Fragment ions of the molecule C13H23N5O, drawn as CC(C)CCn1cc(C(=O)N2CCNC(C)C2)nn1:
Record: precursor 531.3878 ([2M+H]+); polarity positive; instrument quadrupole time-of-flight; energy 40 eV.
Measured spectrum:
s over 30%: 266.1984 [C13H24N5O+]; 140.1075. m 5 to 30%: 238.1909; 153.1022; 151.0868 [C8H11N2O+]; 138.1278; 99.0924 [C5H11N2+]. w up to 5%: 221.1645; 209.1391 [C10H17N4O+]; 152.1434; 139.0870; 127.0869 [C6H11N2O+]; 123.0915 [C7H11N2+]; 84.0811 [C5H10N+].
